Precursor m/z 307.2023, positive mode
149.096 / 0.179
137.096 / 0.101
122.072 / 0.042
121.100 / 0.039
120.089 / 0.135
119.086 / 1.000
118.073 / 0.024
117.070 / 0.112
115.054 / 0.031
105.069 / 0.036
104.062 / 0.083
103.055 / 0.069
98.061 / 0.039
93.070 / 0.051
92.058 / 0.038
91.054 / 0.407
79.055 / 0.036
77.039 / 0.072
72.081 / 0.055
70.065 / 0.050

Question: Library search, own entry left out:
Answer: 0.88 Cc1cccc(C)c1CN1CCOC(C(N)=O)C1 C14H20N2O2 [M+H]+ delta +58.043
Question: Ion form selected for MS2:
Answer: [M+H]+
Question: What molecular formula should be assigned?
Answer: C17H26N2O3
Question: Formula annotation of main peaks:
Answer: 149.096 C10H13O+; 137.096 C9H13O+; 119.086 C9H11+; 117.070 C9H9+; 104.062 C8H8+; 103.055 C8H7+; 91.054 C7H7+; 77.039 C6H5+
Question: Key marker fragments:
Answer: 77.039 = phenyl
Question: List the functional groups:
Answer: amide; benzene ring
Question: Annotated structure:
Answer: Cc1cc(C)c(C)c(OCCC(=O)NCC(C)(C)C(N)=O)c1
Question: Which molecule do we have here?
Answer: 2,2-dimethyl-3-[3-(2,3,5-trimethylphenoxy)propanamido]propanamide
Question: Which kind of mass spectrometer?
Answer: Bruker timsTOF Pro 2
Question: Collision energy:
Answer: 60 eV
Question: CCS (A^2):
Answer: 179.8
